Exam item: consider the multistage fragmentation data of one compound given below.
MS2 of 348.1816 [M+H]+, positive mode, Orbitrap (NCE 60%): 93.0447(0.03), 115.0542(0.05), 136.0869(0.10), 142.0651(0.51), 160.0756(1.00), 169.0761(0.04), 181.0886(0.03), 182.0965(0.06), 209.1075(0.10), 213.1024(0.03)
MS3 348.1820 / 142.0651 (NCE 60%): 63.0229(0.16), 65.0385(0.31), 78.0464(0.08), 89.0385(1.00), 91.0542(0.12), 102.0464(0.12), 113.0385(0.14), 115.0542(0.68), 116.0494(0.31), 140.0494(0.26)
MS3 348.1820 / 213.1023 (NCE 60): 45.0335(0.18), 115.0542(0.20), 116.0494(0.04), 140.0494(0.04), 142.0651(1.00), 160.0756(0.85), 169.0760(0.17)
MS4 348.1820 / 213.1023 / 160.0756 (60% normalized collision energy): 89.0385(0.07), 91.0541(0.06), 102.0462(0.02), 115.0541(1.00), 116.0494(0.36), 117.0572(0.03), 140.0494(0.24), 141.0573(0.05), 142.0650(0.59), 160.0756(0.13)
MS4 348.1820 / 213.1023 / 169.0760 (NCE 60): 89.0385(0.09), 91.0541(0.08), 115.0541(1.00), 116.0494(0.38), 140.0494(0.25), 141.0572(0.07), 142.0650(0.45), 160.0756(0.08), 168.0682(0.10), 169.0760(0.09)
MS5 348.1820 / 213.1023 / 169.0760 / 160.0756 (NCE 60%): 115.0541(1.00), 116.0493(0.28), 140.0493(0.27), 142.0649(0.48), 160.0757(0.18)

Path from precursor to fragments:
C20H22N5O+, minus C10H14N4O gives C10H8N+
C20H22N5O+, minus C7H9N3 gives C13H13N2O+, minus C3H3N gives C10H10NO+
C20H22N5O+, minus C7H9N3 gives C13H13N2O+, minus C2H4O gives C11H9N2+
- Give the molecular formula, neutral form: C20H21N5O
- Connectivity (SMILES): Cc1ccc2nc(C(=O)N3CCN(c4ccnc(C)n4)CC3)ccc2c1
